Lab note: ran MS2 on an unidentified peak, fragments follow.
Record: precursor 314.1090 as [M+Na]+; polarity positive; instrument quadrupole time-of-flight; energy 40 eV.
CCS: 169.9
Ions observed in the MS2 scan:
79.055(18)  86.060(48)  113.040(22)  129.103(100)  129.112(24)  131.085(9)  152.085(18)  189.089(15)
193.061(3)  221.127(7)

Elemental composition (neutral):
C12H16F3N3O2
Proposed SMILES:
C(=O)(NCCOc1ccc(C(F)(F)F)cn1)N(C)CC
What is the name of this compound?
3-ethyl-3-methyl-1-(2-{[5-(trifluoromethyl)pyridin-2-yl]oxy}ethyl)urea
